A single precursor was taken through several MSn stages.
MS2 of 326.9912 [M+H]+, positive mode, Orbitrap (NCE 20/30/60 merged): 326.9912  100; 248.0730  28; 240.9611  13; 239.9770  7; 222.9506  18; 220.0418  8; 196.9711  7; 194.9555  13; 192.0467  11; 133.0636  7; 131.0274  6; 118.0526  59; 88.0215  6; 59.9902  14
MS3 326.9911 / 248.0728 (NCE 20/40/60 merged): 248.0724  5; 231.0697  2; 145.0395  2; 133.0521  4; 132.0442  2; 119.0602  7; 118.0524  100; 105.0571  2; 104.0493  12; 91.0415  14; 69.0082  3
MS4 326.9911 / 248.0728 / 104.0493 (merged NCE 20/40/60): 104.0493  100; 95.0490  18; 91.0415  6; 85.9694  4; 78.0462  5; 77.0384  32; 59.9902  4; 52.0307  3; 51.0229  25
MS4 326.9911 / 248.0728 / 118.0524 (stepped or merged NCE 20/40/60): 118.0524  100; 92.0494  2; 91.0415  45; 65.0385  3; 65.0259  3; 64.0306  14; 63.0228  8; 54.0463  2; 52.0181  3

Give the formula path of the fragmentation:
C11H12BrN4OS+, minus Br gives C11H12N4OS+
Determine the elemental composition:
C11H11BrN4OS
Molecule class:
Aryl thioethers
Q: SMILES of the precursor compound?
CCSc1nc(=O)c(-c2cc(Br)ccc2N)n[nH]1
